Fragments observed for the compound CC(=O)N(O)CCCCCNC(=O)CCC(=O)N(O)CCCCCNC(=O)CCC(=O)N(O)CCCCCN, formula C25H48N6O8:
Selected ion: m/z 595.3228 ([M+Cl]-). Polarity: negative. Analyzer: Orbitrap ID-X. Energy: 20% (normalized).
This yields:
181.0973:9 199.1078:15 241.1181:14 259.1284:5 317.2182:100 441.2348:14 559.3454:24
